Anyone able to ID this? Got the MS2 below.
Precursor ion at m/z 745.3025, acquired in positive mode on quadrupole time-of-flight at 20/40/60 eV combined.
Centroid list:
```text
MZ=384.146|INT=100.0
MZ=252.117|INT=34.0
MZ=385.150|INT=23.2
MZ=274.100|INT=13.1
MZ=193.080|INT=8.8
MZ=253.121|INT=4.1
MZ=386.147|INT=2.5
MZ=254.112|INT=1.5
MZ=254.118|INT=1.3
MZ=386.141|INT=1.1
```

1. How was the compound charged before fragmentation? [2M+Na]+
2. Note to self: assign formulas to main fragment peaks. 384.146 C17H23N5NaO2S+; 252.117 C12H18N3OS+; 193.080 C10H13N2S+
3. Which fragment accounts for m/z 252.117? C12H18N3OS+
4. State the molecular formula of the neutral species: C17H23N5O2S
5. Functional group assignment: amide, tertiary amine, pyrrolidine, thiazole
6. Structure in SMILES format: CC(=O)NC1(c2nc(C)cs2)CCN(C(C)c2nc(C3CC3)no2)C1
